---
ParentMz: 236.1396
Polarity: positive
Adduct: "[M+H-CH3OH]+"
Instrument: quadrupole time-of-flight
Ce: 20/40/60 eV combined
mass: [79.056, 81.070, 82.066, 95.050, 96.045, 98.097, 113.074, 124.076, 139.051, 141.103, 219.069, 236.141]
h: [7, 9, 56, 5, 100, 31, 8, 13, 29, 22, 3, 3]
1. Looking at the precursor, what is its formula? C12H18N3O2+
2. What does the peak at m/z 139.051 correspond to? C6H7N2O2+
3. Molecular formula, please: C13H21N3O3
4. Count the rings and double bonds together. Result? 5
5. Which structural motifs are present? methoxy; urea; piperidine
6. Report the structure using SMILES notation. COC1(C)CCN(C(=O)NCc2ncoc2C)CC1
